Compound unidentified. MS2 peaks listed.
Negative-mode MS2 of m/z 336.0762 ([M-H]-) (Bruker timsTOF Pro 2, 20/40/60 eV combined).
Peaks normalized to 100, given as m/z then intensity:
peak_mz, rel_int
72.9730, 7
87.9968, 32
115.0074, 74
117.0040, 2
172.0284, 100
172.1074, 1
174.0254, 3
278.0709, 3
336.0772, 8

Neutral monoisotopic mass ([M-H]-): 336.0762 + 1.0073 = 337.0835 Da
Mass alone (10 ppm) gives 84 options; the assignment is C15H16ClN3O4, error +1.6 ppm, RDBE 9.
The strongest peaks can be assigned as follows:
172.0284 C6H7ClN3O-, loss of C9H8O3
115.0074 C4H4ClN2-, loss of C11H11NO4
So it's CN(Cc1ccc(OCC(=O)O)cc1)C(=O)c1c(Cl)cnn1C, which fits C15H16ClN3O4.
